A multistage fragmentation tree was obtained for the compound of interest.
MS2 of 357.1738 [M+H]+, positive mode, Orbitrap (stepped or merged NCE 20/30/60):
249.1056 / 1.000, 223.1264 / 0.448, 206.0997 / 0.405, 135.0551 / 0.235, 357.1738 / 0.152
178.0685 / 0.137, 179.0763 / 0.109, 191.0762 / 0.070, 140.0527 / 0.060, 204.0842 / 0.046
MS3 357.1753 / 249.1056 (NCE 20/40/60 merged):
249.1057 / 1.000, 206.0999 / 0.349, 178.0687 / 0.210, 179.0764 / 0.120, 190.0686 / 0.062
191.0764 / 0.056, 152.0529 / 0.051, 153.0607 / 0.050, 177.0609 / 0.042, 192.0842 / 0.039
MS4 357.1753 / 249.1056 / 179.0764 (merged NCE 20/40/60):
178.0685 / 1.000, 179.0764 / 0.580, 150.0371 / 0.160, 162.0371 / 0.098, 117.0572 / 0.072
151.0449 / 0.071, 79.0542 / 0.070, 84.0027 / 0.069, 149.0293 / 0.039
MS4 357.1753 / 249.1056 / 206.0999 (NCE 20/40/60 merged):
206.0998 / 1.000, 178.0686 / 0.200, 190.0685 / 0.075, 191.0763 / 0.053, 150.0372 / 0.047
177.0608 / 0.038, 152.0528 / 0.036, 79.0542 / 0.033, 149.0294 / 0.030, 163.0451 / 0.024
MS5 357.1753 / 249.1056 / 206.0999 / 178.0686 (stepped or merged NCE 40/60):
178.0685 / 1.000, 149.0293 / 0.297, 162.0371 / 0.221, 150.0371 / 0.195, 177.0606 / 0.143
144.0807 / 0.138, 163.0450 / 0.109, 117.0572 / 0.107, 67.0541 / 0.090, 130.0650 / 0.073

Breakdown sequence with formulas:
C19H25N4OS+, minus C6H8N2 gives C13H17N2OS+, minus C3H4NO gives C10H13NS+
C19H25N4OS+, minus C6H8N2 gives C13H17N2OS+, minus CHNO gives C12H16NS+, minus C2H4 gives C10H12NS+
- Assigned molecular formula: C19H24N4OS
- Output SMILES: C1CC(c2nc3c(s2)CCCC3)CCN1C(=O)NCc1ccncc1
